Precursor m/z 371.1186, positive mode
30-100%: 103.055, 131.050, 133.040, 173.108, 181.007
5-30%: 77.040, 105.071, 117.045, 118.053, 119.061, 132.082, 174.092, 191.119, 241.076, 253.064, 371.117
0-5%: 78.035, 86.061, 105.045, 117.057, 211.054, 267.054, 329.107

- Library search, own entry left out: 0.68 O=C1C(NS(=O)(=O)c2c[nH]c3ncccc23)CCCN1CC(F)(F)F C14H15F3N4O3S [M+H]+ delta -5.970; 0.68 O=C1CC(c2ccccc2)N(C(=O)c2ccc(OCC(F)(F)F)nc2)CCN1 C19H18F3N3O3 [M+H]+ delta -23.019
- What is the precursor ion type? [M+H]+
- Candidate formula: C18H18N4O3S
- Which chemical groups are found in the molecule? lactam; sulfonamide; benzene ring; pyridine
- Structure, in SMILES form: c1ccccc1C1CC(=O)NCCN1S(=O)(=O)c1c[nH]c2ncccc12
- Instrument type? Bruker timsTOF Pro 2
- CE: stepped 20/40/60 eV
- Collision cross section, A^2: 183.5
